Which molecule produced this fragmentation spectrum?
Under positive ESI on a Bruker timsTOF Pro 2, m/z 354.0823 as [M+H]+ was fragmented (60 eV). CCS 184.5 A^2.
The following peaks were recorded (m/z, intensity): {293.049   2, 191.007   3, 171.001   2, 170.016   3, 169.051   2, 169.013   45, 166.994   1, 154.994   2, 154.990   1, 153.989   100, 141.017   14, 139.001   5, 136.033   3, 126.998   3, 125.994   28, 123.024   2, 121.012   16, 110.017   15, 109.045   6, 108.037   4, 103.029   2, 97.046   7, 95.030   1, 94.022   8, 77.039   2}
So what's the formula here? C17H12FN5OS. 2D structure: CSc1cccc(F)c1C(=O)Nc1cnn(-c2ncccc2C#N)c1. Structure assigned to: N-[1-(3-cyanopyridin-2-yl)-1H-pyrazol-4-yl]-2-fluoro-6-(methylsulfanyl)benzamide.
